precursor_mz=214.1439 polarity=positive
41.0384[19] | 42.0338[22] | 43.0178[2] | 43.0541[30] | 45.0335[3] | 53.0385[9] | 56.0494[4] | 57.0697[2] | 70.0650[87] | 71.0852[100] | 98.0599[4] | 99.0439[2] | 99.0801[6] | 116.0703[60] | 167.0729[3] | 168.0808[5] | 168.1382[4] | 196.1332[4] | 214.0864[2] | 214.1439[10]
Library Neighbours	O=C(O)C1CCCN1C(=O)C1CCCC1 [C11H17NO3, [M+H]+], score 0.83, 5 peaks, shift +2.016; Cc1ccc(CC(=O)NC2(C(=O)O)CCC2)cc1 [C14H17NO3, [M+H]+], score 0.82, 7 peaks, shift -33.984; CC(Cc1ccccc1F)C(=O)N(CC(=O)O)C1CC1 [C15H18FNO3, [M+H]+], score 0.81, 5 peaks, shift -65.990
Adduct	[M+H]+
Candidate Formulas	C11H19NO3 (+0.6 ppm)
Formula	C11H19NO3
Smiles	CC(C)C(C)C(=O)NC1(C(=O)O)CCC1
Instrument	Orbitrap ID-X, MSn scans merged into one pseudo-MS2
Collision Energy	stepped or merged NCE 15/20/40/60
